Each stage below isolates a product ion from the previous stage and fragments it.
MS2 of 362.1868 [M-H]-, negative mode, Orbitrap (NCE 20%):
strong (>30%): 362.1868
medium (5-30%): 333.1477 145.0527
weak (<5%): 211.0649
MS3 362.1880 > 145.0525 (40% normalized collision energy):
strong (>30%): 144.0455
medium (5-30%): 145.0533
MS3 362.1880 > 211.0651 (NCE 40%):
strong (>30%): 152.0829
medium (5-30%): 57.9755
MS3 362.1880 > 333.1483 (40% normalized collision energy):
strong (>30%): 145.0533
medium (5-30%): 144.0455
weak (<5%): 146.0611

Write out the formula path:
C22H24N3O2- -(C13H17N2O)-> C9H7NO-
C22H24N3O2- -(C2H5)-> C20H19N3O2-
1. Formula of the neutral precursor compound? C22H25N3O2
2. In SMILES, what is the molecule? C(NC(=O)Cc1c[nH]c2cccc(OCC)c12)C1(c2ccccn2)CCC1
